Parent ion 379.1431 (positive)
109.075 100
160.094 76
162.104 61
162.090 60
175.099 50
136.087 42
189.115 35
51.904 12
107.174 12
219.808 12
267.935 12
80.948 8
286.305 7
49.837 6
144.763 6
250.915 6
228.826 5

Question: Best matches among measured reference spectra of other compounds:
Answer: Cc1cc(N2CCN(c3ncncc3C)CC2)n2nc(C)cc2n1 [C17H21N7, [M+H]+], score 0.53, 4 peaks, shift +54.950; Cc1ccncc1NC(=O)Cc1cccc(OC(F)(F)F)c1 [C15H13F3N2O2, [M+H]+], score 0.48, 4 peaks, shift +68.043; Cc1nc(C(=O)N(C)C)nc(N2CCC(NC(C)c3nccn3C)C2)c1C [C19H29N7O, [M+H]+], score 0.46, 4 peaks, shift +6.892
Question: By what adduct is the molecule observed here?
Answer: [M+Na]+
Question: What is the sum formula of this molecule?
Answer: C20H21FN2O3
Question: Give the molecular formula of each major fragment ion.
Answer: 189.115 C12H15NO+; 175.099 C11H13NO+; 162.090 C10H12NO+; 109.075 C6H9N2+
Question: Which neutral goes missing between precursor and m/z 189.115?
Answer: C8H6FNNaO2
Question: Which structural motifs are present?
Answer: amide; methoxy; benzene ring; piperazine; aryl fluoride
Question: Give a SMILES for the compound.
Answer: COc1cccc(CC(=O)N2CCN(C(=O)c3cccc(F)c3)CC2)c1
Question: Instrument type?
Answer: Bruker timsTOF Pro 2
Question: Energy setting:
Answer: 60 eV
Question: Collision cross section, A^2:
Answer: 180.6
